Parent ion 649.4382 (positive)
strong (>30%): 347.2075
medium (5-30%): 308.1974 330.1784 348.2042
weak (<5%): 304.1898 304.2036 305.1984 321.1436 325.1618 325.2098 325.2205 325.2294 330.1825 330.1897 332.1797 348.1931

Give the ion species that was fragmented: [2M+H]+. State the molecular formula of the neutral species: C16H28N4O3. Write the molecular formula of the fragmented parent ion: C32H57N8O6+. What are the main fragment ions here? 308.1974 C16H26N3O3+. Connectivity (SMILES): NC(=O)NC(=O)CCN1CCN(C(=O)CC2CCCCC2)CC1. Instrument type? Bruker timsTOF Pro 2. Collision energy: 40 eV.
